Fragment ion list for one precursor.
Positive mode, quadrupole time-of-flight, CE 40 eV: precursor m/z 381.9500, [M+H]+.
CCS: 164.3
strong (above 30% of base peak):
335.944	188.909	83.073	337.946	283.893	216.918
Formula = C12H13BrClNO4S
Smiles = O=C(O)C1CCCN(S(=O)(=O)c2cccc(Br)c2Cl)C1
Name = 1-(3-bromo-2-chlorobenzenesulfonyl)piperidine-3-carboxylic acid
